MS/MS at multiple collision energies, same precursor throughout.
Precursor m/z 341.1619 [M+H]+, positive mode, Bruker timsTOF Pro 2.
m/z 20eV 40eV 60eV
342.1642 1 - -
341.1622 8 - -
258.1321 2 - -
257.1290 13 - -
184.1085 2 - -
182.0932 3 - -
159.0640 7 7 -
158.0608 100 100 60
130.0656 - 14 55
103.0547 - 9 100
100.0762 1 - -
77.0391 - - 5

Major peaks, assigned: 257.1290 C15H17N2O2+; 158.0608 C10H8NO+; 130.0656 C9H8N+
State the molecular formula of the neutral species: C18H20N4O3
Any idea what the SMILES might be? COC1CC(c2nnc(C)o2)N(C(=O)c2cc3ccc(C)cc3[nH]2)C1
